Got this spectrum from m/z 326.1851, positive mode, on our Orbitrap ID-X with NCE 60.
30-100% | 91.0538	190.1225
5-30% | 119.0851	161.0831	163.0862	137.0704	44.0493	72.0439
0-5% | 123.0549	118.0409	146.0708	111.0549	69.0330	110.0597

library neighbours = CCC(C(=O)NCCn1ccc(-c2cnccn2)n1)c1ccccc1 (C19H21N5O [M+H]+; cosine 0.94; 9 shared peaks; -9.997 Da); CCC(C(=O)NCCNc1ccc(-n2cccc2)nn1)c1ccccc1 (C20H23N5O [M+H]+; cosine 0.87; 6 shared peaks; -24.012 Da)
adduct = [M+H]+
formula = C19H23N3O2
smiles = CCC(C(=O)NCCn1cnc(C2CC2)cc1=O)c1ccccc1
